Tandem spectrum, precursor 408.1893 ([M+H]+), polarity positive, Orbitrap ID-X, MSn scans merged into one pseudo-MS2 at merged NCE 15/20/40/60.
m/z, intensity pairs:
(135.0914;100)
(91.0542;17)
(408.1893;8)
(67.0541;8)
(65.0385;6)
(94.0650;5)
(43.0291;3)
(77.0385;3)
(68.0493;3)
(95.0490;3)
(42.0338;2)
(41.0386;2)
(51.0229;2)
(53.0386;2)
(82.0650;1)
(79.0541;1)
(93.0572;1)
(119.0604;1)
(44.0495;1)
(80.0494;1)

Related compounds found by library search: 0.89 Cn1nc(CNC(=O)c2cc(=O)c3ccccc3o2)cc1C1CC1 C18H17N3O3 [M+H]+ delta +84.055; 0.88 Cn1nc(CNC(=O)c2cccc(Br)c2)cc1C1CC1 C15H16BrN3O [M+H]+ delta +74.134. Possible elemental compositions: C21H24F3N3O2 (-0.1 ppm), C19H29N5OS2 (+1.6 ppm), C16H27F6N3S (-2.4 ppm); 55 CHNOPSFCl formulas within 5 ppm. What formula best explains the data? C21H24F3N3O2. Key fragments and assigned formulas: 135.0914 C8H11N2+, 67.0541 C5H7+, 65.0385 C5H5+. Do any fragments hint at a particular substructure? 77.0385 = phenyl. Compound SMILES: Cn1nc(CN(C(=O)c2ccc(OC(F)(F)F)cc2)C2CCCC2)cc1C1CC1.
